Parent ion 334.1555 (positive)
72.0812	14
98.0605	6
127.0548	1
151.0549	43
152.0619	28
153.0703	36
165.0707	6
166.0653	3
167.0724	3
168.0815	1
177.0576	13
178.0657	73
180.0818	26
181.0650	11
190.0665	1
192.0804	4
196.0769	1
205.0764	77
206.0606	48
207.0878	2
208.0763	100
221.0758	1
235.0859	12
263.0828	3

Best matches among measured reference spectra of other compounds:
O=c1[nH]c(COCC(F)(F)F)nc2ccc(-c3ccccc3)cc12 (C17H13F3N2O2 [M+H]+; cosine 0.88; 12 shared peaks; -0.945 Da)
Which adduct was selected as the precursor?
[M+H]+
Formula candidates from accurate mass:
C20H19N3O2 (+1.5 ppm), C17H23N3O2S (-8.6 ppm), C18H18F3N3 (+8.8 ppm); 46 CHNOPSFCl formulas within 10 ppm
Identify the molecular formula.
C20H19N3O2
Annotate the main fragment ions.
263.0828 C16H11N2O2+; 235.0859 C15H11N2O+; 206.0606 C14H8NO+; 205.0764 C14H9N2+; 98.0605 C5H8NO+; 72.0812 C4H10N+
Structure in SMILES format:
O=C(Cc1nc2ccc(-c3ccccc3)cc2c(=O)[nH]1)N1CCCC1
Instrument:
Bruker timsTOF Pro 2
Energy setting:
60 eV
CCS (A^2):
183.6
